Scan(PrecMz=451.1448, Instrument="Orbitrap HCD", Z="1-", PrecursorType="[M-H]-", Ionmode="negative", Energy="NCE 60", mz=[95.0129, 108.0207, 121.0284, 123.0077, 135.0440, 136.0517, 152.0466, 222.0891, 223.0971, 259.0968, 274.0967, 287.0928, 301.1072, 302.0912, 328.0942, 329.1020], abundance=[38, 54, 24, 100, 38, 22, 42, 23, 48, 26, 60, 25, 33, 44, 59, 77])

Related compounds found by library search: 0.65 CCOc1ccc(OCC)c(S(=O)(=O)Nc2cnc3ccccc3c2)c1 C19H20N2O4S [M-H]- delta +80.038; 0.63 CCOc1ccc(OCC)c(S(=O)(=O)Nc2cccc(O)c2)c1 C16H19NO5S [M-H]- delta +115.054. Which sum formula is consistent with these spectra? C23H24N4O4S. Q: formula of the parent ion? C23H23N4O4S-. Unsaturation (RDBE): 14. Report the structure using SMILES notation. c1(NS(=O)(=O)c2ccc(OCC)cc2OCC)ccc(-c2cn3ccc(C)nc3n2)cc1.
